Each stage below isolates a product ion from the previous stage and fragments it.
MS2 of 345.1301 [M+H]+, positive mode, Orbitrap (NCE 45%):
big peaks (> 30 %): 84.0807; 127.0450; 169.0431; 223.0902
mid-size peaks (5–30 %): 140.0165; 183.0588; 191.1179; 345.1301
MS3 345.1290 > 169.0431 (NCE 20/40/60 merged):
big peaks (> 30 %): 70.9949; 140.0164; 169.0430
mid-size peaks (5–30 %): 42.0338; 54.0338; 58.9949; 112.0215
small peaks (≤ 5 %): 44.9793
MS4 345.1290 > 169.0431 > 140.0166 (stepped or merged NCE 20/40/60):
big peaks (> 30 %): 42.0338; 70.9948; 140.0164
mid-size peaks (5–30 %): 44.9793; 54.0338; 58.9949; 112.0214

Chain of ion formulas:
C15H25N2O3S2+ -(C8H16O2S)-> C7H9N2OS+ -(CH3N)-> C6H6NOS+
Question: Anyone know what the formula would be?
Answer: C15H24N2O3S2
Question: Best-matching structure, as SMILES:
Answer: Cc1nc(C)c(C(=O)N2CCC(S(=O)(=O)CC(C)C)CC2)s1
